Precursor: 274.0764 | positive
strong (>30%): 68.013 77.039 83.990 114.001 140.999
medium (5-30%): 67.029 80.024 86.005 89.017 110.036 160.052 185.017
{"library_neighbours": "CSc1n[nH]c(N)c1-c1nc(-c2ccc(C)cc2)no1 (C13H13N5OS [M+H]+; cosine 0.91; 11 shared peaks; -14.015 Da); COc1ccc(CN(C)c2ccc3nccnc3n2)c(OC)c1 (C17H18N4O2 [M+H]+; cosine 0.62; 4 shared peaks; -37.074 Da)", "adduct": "[M+H]+", "neutral_mass": "273.0684", "candidate_formulas": "C12H17ClNO2P (+2.1 ppm), C12H11N5OS (+2.5 ppm), C11H16ClN3OS (-4.2 ppm), C6H13F2N5O3S (-5.8 ppm), C9H9F2N5O3 (+6.5 ppm); 32 CHNOPSFCl formulas within 10 ppm", "formula": "C12H11N5OS", "diagnostic_ions": "77.039 = phenyl", "smiles": "CSc1n[nH]c(N)c1-c1nc(-c2ccccc2)no1", "instrument": "Bruker timsTOF Pro 2", "collision_energy": "60 eV", "ccs": "165.9"}
